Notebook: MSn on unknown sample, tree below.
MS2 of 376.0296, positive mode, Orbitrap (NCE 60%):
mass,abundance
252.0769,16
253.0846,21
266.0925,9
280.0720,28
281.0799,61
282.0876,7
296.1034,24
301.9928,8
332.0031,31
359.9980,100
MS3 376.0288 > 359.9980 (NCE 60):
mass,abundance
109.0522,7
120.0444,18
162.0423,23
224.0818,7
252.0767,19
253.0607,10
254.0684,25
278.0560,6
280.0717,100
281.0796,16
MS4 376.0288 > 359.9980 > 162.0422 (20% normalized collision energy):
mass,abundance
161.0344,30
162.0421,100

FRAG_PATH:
C16H15BrN3O3+ -(CH4)-> C15H11BrN3O3+
Q: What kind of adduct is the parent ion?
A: [M+H]+
Q: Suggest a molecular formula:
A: C16H14BrN3O3
Q: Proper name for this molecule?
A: WHI-P154
Q: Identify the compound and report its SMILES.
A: COc1cc2ncnc(Nc3ccc(O)c(Br)c3)c2cc1OC
